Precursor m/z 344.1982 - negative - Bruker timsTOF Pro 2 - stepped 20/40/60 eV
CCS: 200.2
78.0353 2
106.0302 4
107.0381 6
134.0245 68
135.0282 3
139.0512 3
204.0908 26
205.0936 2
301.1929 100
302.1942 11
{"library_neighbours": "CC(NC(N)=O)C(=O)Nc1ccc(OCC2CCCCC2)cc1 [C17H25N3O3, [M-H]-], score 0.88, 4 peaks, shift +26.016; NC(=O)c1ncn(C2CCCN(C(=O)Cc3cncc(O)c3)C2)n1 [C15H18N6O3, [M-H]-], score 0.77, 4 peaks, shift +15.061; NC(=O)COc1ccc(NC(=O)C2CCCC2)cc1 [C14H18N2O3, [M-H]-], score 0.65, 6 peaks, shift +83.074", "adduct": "[M-H]-", "formula": "C19H27N3O3", "name": "(2S)-N2-[4-(cyclohexylmethoxy)phenyl]pyrrolidine-1,2-dicarboxamide", "smiles": "NC(=O)N1CCCC1C(=O)Nc1ccc(OCC2CCCCC2)cc1"}
